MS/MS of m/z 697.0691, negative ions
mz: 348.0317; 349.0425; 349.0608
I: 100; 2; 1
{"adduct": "[2M-H]-", "neutral_mass": "349.0387", "formula": "C13H16ClNO6S", "fragments": "348.0317 C13H15ClNO6S-", "instrument": "Bruker timsTOF Pro 2", "collision_energy": "20 eV", "ccs": "240.7"}
